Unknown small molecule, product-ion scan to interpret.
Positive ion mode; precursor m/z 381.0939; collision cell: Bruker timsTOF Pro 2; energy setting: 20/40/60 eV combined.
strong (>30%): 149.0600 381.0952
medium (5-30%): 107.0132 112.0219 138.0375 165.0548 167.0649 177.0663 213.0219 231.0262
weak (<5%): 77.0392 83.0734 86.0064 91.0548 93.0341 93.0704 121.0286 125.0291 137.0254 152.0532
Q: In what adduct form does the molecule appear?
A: [M+H]+
Q: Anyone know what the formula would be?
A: C17H20N2O4S2
Q: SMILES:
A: C1C(c2nccs2)CCCN1S(=O)(=O)c1ccc2c(c1)OCCCO2
